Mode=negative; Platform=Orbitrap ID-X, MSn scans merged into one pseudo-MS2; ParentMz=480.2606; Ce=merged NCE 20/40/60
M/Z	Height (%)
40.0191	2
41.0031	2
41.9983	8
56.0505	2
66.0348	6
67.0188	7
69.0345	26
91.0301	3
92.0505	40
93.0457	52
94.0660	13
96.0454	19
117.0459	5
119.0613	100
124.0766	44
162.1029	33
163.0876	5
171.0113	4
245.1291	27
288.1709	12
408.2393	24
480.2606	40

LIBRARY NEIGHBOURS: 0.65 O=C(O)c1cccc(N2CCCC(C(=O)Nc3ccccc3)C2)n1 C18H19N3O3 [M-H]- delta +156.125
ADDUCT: [M-H]-
FORMULA: C26H35N5O4
FRAGMENTS: 162.1029 C9H12N3-, 124.0766 C7H10NO-, 119.0613 C7H7N2-, 93.0457 C5H5N2-, 92.0505 C6H6N-
SMILES: CCOC(=O)c1[nH]c(C)c(C(=O)N2CCC(CC(=O)N3CCN(c4ccccn4)CC3)CC2)c1C
